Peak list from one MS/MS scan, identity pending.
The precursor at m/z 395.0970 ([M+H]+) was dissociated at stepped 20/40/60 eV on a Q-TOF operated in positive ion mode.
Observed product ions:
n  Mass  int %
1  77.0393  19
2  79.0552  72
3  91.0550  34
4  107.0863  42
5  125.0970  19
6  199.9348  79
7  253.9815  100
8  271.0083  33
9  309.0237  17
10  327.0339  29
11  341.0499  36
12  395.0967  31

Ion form [M+H]+; neutral M computed as 395.0970 - 1.0073 = 394.0897.
Elemental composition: C18H23BrN2O3, +1.3 ppm, RDBE 8.
Major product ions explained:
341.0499 C14H18BrN2O3+, loss of C4H6
327.0339 C13H16BrN2O3+, loss of C5H8
271.0083 C10H12BrN2O2+, loss of C8H12O
253.9815 C10H9BrNO2+, loss of C8H15NO
199.9348 C6H3BrNO2+, loss of C12H21NO
107.0863 C8H11+, loss of C10H13BrN2O3
91.0550 C7H7+, loss of C11H17BrN2O3
79.0552 C6H7+, loss of C12H17BrN2O3
77.0393 C6H5+, loss of C12H19BrN2O3
Annotated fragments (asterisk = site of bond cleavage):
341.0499 *Oc1ncc(Br)cc1C(=O)NC1CCOC(C2CC2)C1
327.0339 *OCCC(*)NC(=O)c1cc(Br)cnc1OCC1CC1
271.0083 *NC(=O)c1cc(Br)cnc1OCC1CC1
253.9815 *C(=O)c1cc(Br)cnc1OCC1CC1
We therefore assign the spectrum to O=C(NC1CCOC(C2CC2)C1)c1cc(Br)cnc1OCC1CC1, a compound of formula C18H23BrN2O3.
